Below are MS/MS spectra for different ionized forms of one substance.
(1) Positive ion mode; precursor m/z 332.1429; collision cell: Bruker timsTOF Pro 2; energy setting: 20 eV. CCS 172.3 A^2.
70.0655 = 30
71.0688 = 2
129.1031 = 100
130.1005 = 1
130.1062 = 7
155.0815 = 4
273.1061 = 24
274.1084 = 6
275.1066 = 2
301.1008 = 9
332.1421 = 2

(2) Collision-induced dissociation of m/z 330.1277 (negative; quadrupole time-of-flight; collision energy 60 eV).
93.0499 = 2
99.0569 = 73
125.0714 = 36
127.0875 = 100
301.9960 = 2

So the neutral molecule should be 331.1356 from 332.1429 as [M+H]+; 331.1350 from 330.1277 as [M-H]-.
formula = C17H21N3O2S
fragments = from the [M-H]- precursor, 127.0875 C6H11N2O-, 125.0714 C6H9N2O-, 99.0569 C4H7N2O-
name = N1-[2-(1-benzothiophen-3-yl)ethyl]-N2-methylpyrrolidine-1,2-dicarboxamide
smiles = CNC(=O)C1CCCN1C(=O)NCCc1csc2ccccc12
